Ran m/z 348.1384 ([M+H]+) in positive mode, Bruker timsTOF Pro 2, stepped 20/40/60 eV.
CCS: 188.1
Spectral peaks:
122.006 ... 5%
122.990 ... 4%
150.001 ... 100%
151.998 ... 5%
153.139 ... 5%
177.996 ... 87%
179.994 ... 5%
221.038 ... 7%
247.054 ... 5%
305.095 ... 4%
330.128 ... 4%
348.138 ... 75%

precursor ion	C17H22N3O3S+
formula	C17H21N3O3S
rdbe	9
smiles	O=C(c1cnc(-c2ccco2)s1)N1CCN(C2CCCC2O)CC1
